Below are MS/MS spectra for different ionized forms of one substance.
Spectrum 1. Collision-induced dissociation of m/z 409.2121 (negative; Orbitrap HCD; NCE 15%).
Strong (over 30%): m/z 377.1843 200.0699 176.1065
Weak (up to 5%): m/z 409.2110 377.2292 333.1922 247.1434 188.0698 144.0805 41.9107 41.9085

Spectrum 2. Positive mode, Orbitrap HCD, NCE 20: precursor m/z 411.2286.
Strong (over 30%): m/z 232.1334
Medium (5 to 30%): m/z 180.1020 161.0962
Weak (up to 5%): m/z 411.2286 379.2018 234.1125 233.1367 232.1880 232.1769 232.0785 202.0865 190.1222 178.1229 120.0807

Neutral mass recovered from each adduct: 410.2194 from 409.2121 as [M-H]-; 410.2213 from 411.2286 as [M+H]+.
State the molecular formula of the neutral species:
C24H30N2O4
Exercise: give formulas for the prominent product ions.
from the [M-H]- precursor, 377.1843 C23H25N2O3-; 247.1434 C14H19N2O2-; 200.0699 C12H10NO2-; 176.1065 C11H14NO-
SMILES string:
CC(C)(C)c1ccc(C(=O)NCCC(=O)NC(Cc2ccccc2)C(=O)OC)cc1
